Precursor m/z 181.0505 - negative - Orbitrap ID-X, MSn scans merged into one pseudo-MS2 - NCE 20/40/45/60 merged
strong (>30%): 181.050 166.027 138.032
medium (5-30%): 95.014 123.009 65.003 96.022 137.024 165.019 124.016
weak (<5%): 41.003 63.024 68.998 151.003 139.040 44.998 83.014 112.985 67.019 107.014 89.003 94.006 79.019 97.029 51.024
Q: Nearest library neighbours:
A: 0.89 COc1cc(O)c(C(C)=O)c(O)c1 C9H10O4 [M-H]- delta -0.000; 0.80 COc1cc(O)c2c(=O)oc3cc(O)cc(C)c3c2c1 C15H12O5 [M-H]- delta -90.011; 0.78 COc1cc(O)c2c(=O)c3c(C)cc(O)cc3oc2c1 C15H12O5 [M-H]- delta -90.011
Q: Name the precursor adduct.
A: [M-H]-
Q: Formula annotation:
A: C9H10O4
Q: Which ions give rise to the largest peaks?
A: 166.027 C8H6O4-, 138.032 C7H6O3-, 123.009 C6H3O3-, 96.022 C5H4O2-, 95.014 C5H3O2-
Q: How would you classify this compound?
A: Organic oxygen compounds > Organooxygen compounds
Q: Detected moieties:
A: ketone, phenol, methoxy, benzene ring
Q: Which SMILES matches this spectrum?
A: COc1cc(O)cc(O)c1C(C)=O
Q: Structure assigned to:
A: 1-(2,4-Dihydroxy-6-methoxyphenyl)ethan-1-one
Q: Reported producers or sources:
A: Tanacetum densum, Artemisia oliveriana, Artemisia barrelieri
